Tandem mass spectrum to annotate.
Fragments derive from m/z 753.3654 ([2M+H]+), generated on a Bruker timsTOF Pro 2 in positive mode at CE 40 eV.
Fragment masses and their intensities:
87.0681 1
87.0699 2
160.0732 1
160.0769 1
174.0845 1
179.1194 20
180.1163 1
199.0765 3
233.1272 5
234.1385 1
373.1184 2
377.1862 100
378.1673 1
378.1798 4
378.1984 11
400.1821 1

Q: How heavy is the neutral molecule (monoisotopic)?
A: 376.1787
Q: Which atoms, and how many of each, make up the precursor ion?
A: C46H49N4O6+
Q: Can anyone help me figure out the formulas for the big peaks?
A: 377.1862 C23H25N2O3+, 233.1272 C13H17N2O2+, 179.1194 C10H15N2O+
Q: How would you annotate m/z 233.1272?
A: C13H17N2O2+
Q: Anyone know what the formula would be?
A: C23H24N2O3
Q: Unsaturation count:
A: 13
Q: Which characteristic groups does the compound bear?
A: amide; benzene ring
Q: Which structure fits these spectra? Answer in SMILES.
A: C(=O)(Nc1ccc(CC(=O)N(C)C)cc1)C(C)Oc1cccc2ccccc12
